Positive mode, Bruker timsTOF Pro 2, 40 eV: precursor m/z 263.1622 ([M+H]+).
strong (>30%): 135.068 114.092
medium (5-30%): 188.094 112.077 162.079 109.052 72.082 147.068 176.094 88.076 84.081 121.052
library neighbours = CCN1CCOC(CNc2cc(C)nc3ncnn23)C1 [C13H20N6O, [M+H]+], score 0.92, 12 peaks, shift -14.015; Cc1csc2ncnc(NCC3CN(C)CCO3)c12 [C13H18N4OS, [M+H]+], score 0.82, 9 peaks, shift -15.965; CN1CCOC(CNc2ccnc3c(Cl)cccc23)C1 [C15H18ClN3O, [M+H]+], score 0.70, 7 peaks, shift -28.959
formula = C12H18N6O
fragments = 188.094 C9H10N5+; 135.068 C6H7N4+; 114.092 C6H12NO+
rdbe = 7
smiles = C(Nc1cc(C)nc2ncnn12)C1CN(C)CCO1
